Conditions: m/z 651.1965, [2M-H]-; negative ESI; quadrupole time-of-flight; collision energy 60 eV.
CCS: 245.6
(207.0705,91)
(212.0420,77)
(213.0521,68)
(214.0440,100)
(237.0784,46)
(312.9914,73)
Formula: C15H19ClN2O4
Groups: carboxylic acid; amide; aniline nitrogen; benzene ring; morpholine; aryl chloride
Smiles: OC(=O)C(C)C(=O)NCc1cc(Cl)ccc1N1CCOCC1
